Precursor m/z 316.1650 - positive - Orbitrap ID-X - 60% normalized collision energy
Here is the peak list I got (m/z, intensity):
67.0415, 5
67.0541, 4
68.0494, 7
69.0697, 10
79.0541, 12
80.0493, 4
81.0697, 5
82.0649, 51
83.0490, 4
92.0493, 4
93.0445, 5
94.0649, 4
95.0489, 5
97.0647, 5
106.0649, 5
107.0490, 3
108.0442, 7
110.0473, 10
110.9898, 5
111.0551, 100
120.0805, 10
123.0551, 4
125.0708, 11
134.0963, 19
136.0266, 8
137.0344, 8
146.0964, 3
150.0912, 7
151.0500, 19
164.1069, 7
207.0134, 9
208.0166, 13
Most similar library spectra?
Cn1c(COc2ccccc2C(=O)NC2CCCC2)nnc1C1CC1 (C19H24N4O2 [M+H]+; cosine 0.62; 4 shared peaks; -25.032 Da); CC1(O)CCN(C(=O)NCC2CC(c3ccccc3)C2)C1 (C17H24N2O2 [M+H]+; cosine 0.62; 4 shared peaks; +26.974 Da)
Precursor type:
[M+H]+
Which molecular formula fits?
C17H21N3O3
Key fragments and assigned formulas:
151.0500 C7H7N2O2+; 111.0551 C5H7N2O+; 82.0649 C5H8N+
Q: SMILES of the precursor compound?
COc1ncccc1NC(=O)CC1(n2cccc2)CCOCC1
Name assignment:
EiM08-38832
